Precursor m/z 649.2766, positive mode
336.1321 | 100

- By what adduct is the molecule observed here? [2M+Na]+
- State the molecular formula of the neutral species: C17H19N3O3
- For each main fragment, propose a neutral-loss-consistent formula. 336.1321 C17H19N3NaO3+
- MS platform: Bruker timsTOF Pro 2
- CE: 20 eV
- CCS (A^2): 257.5
